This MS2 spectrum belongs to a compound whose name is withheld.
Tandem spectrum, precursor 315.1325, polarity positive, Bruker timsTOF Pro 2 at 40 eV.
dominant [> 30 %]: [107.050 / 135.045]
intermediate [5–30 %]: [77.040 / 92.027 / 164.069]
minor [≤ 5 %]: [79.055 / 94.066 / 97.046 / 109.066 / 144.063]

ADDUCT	[M+H]+
NEUTRAL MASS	314.1242
PRECURSOR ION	C15H18F3N2O2+
FRAGMENTS	164.069 C7H9F3N+, 135.045 C8H7O2+
DIAGNOSTIC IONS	135.045 = methylenedioxybenzyl or methoxybenzoyl
FORMULA	C15H17F3N2O2
RDBE	7
GROUPS	amide, methoxy, secondary amine, benzene ring, piperidine, pyrrolidine, trifluoromethyl
SMILES	COc1cccc(C(=O)NCC23CNCC2(C(F)(F)F)C3)c1
NAME	rac-3-methoxy-N-{[(1R,5S)-5-(trifluoromethyl)-3-azabicyclo[3.1.0]hexan-1-yl]methyl}benzamide
